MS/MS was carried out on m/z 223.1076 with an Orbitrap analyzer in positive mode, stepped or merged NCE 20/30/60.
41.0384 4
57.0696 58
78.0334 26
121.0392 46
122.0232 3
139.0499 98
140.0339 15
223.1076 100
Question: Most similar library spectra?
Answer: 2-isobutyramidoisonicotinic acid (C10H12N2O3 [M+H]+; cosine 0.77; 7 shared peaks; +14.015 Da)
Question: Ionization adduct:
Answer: [M+H]+
Question: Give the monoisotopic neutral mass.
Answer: 222.1004
Question: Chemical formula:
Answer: C11H14N2O3
Question: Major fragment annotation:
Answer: 139.0499 C6H7N2O2+, 121.0392 C6H5N2O+, 57.0696 C4H9+
Question: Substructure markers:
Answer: 57.0696 = butyl cation
Question: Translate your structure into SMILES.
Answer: CC(C)(C)C(=O)Nc1ccncc1C(=O)O
